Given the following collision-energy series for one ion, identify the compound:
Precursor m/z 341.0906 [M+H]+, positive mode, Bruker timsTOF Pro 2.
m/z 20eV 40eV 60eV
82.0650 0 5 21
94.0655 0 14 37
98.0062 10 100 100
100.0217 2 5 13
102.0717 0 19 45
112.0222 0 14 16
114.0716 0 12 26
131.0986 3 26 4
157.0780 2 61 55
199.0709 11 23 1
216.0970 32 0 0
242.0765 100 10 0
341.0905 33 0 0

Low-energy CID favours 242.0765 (C10H13FN3OS+), whereas high-energy CID favours 98.0062 (C4H4NS+).
Give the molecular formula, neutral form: C14H17FN4OS2. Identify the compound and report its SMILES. O=C(NCC1CC(F)CN1Cc1nccs1)Nc1ccsc1.
